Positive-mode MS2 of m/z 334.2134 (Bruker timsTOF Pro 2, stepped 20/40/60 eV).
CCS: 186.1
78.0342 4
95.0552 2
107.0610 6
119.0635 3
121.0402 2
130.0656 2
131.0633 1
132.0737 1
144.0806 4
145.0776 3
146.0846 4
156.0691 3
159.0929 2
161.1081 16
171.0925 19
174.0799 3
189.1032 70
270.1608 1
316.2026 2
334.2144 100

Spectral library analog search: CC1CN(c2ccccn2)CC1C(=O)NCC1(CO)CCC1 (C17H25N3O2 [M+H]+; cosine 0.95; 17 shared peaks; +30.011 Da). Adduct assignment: [M+H]+. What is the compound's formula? C18H27N3O3. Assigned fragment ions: 189.1032 C11H13N2O+; 171.0925 C11H11N2+; 161.1081 C10H13N2+; 107.0610 C6H7N2+; 78.0342 C5H4N+. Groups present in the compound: amide; alcohol; pyridine; pyrrolidine. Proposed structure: CCOC1CC(O)(CNC(=O)C2CN(c3ccccn3)CC2C)C1.
